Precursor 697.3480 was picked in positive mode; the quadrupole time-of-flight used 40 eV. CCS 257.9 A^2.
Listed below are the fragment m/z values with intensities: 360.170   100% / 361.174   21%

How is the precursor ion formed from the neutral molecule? [2M+Na]+
Proposed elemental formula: C17H24FN3O3
Key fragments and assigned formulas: 360.170 C17H24FN3NaO3+
